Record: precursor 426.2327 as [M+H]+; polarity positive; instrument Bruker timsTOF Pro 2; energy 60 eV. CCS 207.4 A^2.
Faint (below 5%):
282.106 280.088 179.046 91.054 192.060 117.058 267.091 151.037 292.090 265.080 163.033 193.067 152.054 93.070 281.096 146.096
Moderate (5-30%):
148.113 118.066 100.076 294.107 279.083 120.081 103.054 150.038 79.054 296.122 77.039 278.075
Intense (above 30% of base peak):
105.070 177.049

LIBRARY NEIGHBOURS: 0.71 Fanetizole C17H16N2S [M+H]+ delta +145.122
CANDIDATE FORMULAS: C18H34F2N3O4P (-0.2 ppm), C17H30F3N5O4 (+1.0 ppm), C23H31N5OS (+1.2 ppm), C11H31F3N9O3P (+3.4 ppm), C22H30F3N3O2 (-8.4 ppm); 74 CHNOPSFCl formulas within 10 ppm
FORMULA: C23H31N5OS
PRECURSOR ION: C23H32N5OS+
SMILES: Cc1sc2nc(CN3CCOCC3)nc(NCc3ccccc3CN(C)C)c2c1C
